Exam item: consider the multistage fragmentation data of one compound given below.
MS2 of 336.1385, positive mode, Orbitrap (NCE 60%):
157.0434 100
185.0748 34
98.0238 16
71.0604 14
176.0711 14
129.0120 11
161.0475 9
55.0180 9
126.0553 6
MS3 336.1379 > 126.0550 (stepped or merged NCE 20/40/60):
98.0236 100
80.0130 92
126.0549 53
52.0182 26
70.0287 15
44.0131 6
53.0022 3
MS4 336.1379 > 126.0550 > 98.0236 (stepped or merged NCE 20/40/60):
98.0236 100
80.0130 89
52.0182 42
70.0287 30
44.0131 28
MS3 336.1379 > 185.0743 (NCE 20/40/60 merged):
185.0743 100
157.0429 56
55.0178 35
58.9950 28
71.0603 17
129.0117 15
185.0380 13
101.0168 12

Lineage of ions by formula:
C16H22N3O3S+ -(C10H14N2OS)-> C6H8NO2+ -(C2H4)-> C4H4NO2+
C16H22N3O3S+ -(C8H9NO2)-> C8H13N2OS+
- Ionized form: [M+H]+
- Give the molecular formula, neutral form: C16H21N3O3S
- Translate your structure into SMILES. CCN=C1SC(C(=O)Nc2ccccc2OC)CC(=O)N1CC
